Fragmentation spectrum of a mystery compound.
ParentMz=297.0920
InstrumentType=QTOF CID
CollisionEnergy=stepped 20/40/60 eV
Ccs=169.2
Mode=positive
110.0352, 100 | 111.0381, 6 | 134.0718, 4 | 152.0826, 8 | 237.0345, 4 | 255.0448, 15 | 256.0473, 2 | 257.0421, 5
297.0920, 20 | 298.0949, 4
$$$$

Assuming [M+H]+, what neutral mass results? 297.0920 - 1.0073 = 296.0847 Da.
47 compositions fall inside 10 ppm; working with C13H14ClFN4O (+2.4 ppm; RDBE 8).
Main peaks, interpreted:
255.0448 C10H9ClFN4O+, loss of propene (C3H6)
237.0345 C10H7ClFN4+, loss of C3H8O
152.0826 C7H10N3O+, loss of C6H5ClFN
134.0718 C7H8N3+, loss of C6H7ClFNO
110.0352 C4H4N3O+, loss of C9H11ClFN
The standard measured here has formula C13H14ClFN4O and structure CC(C)n1ncc(C(=O)Nc2ccc(F)c(Cl)c2)c1N.
